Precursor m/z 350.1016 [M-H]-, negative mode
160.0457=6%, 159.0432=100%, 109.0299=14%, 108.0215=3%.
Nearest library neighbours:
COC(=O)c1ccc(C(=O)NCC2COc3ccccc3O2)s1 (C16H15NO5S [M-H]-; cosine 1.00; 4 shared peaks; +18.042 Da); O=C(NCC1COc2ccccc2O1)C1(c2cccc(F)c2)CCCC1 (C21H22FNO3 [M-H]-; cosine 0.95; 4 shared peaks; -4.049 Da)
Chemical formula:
C18H16F3NO3
Give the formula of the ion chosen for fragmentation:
C18H15F3NO3-
Which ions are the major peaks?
159.0432 C8H6F3-, 109.0299 C6H5O2-
Structure, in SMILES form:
O=C(Cc1cccc(C(F)(F)F)c1)NCC1COc2ccccc2O1
Instrument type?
Bruker timsTOF Pro 2
Energy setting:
40 eV
CCS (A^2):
183.2
